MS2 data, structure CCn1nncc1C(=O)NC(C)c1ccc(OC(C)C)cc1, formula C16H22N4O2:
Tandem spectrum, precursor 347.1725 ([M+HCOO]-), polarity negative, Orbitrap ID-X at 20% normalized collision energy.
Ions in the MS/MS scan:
#ProductMz	RA %	Ion
44.9977	9
61.9877	8
68.0500	25
96.0561	11	C4H6N3-
301.1667	100	C16H21N4O2-
